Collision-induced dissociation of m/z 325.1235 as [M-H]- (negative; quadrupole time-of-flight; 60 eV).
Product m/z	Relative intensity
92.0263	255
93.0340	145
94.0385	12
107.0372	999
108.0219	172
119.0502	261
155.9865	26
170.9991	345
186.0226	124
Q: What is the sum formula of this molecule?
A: C15H22N2O4S
Q: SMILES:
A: CCNC(=O)C1(NS(=O)(=O)c2ccc(OC)cc2)CCCC1
